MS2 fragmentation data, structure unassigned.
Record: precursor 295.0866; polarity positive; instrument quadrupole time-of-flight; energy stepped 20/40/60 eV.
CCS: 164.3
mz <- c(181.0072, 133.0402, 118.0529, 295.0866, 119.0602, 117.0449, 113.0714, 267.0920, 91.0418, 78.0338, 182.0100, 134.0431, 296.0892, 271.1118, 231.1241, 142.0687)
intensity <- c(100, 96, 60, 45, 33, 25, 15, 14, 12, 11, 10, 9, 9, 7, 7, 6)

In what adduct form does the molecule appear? [M+H]+. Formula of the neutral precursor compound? C12H14N4O3S. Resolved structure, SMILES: CC1CN(S(=O)(=O)c2c[nH]c3ncccc23)CC(=O)N1.
